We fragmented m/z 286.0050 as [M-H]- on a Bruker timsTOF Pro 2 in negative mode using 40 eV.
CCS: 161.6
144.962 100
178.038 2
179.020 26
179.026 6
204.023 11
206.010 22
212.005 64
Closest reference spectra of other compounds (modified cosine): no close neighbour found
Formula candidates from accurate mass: C12H11Cl2NO3 (+2.4 ppm), C9H7F5NO2P (-4.1 ppm), C7H11ClFN3O4S (-7.0 ppm), C8H3F2N5O5 (+7.1 ppm); 48 CHNOPSFCl formulas within 10 ppm
Chemical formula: C12H11Cl2NO3
Structure, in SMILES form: O=C(O)CN(C(=O)c1cccc(Cl)c1Cl)C1CC1
